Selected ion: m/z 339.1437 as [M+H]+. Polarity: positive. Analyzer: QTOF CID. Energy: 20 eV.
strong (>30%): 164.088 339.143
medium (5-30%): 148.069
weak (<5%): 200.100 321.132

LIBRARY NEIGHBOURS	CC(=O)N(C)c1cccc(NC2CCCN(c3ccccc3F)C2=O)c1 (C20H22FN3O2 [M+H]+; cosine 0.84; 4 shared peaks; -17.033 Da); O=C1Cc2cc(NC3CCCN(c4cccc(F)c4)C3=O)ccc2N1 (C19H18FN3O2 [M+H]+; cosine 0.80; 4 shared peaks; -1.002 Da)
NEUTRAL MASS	338.1354
FORMULA	C16H17F3N4O
FRAGMENTS	148.069 C5H8F2N3+
GROUPS	lactam, benzene ring, pyrazole, aryl fluoride
SMILES	O=C1C(Nc2ccn(CC(F)F)n2)CCCN1c1ccccc1F
NAME	3-{[1-(2,2-difluoroethyl)-1H-pyrazol-3-yl]amino}-1-(2-fluorophenyl)piperidin-2-one
